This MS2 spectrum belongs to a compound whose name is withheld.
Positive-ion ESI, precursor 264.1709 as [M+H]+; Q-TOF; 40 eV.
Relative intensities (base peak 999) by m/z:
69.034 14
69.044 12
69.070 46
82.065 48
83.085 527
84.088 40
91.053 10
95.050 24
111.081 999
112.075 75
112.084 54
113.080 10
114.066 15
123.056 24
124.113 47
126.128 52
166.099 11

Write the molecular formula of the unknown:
C14H21N3O2
Proposed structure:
CCCC1(C(=O)N(C)Cc2noc(C3CC3)n2)CC1
